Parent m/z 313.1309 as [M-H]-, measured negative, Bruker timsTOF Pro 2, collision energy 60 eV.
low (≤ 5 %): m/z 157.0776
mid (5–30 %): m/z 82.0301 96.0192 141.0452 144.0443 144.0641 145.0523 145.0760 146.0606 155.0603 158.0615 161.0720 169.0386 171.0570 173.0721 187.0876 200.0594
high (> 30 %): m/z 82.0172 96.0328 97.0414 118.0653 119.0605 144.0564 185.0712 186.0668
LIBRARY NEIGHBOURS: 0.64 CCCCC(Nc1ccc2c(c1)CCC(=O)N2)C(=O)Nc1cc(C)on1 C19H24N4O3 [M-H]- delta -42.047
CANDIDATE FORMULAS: C16H18N4O3 (+0.9 ppm), C14H20F2N4S (+1.6 ppm), C13H19FN4O4 (-2.7 ppm), C13H24F2O4S (+5.9 ppm), C12H14N10O (+9.5 ppm); 40 CHNOPSFCl formulas within 10 ppm
FORMULA: C16H18N4O3
FRAGMENTS: 186.0668 C10H8N3O-; 119.0605 C7H7N2-; 97.0414 C4H5N2O-; 96.0328 C4H4N2O-; 82.0172 C3H2N2O-
GROUPS: amide; lactam; aniline nitrogen; benzene ring
SMILES: Cc1cc(NC(=O)C(C)Nc2ccc3c(c2)NC(=O)CC3)no1
